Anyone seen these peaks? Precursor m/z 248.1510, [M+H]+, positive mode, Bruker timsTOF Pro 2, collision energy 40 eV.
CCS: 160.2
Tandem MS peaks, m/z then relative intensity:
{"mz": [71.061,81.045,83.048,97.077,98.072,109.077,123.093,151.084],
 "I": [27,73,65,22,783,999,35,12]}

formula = C12H17N5O
smiles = Cc1c(CCC(=O)Nc2ccnn2C)cnn1C
